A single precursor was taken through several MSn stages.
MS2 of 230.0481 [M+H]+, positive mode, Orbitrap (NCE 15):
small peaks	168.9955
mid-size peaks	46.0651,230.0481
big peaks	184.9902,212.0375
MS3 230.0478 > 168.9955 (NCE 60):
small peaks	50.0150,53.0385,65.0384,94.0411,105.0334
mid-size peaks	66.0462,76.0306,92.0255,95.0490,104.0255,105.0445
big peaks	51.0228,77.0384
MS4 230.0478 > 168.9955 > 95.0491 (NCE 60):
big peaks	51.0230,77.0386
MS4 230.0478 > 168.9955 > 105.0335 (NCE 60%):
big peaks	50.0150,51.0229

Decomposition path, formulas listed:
C9H12NO4S+ -(C2H7NO)-> C7H5O3S+ -(O2S)-> C7H5O+
Composition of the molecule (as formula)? C9H11NO4S. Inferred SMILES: N(C)(C)S(=O)(=O)c1ccccc1C(=O)O.
